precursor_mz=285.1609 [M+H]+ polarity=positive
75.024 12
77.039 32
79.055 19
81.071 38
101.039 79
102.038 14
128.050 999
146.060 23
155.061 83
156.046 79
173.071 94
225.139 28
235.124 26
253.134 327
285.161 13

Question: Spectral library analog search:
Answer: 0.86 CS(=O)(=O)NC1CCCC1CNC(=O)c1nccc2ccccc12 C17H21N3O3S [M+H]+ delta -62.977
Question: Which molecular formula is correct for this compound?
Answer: C17H20N2O2
Question: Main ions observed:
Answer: 253.134 C16H17N2O+, 173.071 C10H9N2O+, 128.050 C9H6N+
Question: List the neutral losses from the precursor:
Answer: CH4O (methanol) to 253.134
Question: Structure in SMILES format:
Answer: COC1(C(C)NC(=O)c2nccc3ccccc23)CCC1
Question: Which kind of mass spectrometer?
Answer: Bruker timsTOF Pro 2
Question: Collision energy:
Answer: stepped 20/40/60 eV
